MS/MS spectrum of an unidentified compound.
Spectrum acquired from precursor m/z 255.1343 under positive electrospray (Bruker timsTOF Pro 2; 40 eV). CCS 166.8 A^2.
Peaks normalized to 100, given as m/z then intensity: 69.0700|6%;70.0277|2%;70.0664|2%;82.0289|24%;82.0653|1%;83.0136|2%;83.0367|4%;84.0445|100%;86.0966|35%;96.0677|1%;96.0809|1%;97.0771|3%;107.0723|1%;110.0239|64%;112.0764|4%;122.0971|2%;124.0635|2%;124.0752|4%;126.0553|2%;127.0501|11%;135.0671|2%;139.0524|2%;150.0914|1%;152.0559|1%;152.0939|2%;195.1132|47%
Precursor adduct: [M+H]+. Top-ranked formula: C12H18N2O4. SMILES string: O(C)C(=O)C(NC(=O)c1ocnc1C)C(C)(C)C. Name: methyl (2S)-3,3-dimethyl-2-[(4-methyl-1,3-oxazol-5-yl)formamido]butanoate.
